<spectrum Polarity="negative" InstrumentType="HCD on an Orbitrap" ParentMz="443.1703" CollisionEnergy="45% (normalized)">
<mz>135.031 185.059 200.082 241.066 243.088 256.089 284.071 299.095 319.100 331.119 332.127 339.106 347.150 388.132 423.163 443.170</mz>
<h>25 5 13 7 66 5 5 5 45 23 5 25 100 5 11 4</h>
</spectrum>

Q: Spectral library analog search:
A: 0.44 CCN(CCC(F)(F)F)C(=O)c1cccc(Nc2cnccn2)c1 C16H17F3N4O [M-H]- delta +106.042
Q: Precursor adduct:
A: [M-H]-
Q: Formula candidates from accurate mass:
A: C23H23F3N4O2 (+0.6 ppm), C28H26ClFN2 (+1.6 ppm), C19H31F3O6S (-4.0 ppm); 100 CHNOPSFCl formulas within 5 ppm
Q: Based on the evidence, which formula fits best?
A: C23H23F3N4O2
Q: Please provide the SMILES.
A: COc1ccc(C2CC(C(F)(F)F)n3ncc(C(=O)NCCc4ccccc4)c3N2)cc1
